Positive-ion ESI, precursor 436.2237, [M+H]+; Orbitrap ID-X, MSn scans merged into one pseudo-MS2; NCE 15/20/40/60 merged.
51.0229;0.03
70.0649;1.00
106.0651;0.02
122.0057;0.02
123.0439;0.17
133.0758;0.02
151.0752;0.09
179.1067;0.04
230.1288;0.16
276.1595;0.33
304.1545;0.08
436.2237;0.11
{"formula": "C25H29N3O4", "precursor_ion": "C25H30N3O4+", "fragments": "276.1595 C16H22NO3+; 230.1288 C13H16N3O+; 179.1067 C11H15O2+; 151.0752 C9H11O2+; 70.0649 C4H8N+", "rdbe": "13", "name": "2-(3,4-DIETHOXYPHENYL)-1-{2-[3-(2-METHYLPHENYL)-1,2,4-OXADIAZOL-5-YL]PYRROLIDIN-1-YL}ETHAN-1-ONE", "smiles": "C(C(=O)N1CCCC1c1nc(-c2ccccc2C)no1)c1ccc(OCC)c(OCC)c1"}
